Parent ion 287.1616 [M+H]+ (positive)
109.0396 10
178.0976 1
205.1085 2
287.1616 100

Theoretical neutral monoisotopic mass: 286.1542
What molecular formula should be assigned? C14H18N6O
Which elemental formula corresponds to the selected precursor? C14H19N6O+
Enter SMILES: Cc1nccc(N2CCN(C(=O)c3cncn3C)CC2)n1
Instrument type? Orbitrap ID-X
Which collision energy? NCE 20
